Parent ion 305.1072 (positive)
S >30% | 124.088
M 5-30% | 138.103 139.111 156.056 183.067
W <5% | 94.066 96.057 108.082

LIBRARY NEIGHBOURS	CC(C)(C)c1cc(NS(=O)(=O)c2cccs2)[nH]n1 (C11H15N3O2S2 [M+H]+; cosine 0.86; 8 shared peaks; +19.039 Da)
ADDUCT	[M+H]+
CANDIDATE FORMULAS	C14H13F5N2 (+0.1 ppm), C14H16N4O2S (+1.7 ppm), C15H17N2O3P (+7.4 ppm), C11H20N4O2S2 (-9.4 ppm), C17H18FO2P (-9.6 ppm); 51 CHNOPSFCl formulas within 10 ppm
FORMULA	C14H16N4O2S
RDBE	9
GROUPS	nitrile, sulfonamide, benzene ring, pyrazole
SMILES	CC(C)(C)c1cc(NS(=O)(=O)c2ccc(C#N)cc2)[nH]n1
INSTRUMENT	Bruker timsTOF Pro 2
COLLISION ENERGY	40 eV
CCS	178.6
